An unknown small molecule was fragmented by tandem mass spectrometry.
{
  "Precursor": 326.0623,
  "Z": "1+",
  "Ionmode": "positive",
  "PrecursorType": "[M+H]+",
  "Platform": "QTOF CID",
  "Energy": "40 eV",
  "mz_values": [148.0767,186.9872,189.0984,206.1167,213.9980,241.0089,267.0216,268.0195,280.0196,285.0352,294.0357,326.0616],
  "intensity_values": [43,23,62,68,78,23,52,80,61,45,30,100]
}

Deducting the [M+H]+ adduct from the precursor gives 326.0623 - 1.0073 = 325.0550 Da.
Elemental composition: C12H16BrN5O, +3.7 ppm, RDBE 7.
Here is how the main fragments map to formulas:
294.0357 C11H13BrN5+, loss of methanol (CH4O)
280.0196 C10H11BrN5+, loss of C2H6O
268.0195 C9H11BrN5+, loss of C3H6O
186.9872 C6H8BrN2+, loss of C6H9N3O
Matched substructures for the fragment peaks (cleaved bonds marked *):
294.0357 *CCn1cc(Nc2nc(C)nc(C)c2Br)cn1
280.0196 *Cn1cc(Nc2nc(C)nc(C)c2Br)cn1
268.0195 *n1cc(Nc2nc(C)nc(C)c2Br)cn1
186.9872 *c1nc(C)nc(C)c1Br
Match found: C12H16BrN5O / N(c1cnn(CCOC)c1)c1nc(C)nc(C)c1Br
Alternative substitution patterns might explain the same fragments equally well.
